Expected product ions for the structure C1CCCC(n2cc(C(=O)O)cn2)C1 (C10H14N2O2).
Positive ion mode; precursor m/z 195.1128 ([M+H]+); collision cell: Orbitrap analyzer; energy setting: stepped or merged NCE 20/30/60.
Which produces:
[113.034[100]; 55.054[49]; 83.085[39]; 195.113[16]; 69.045[12]; 95.024[9]; 42.034[6]; 41.039[3]]
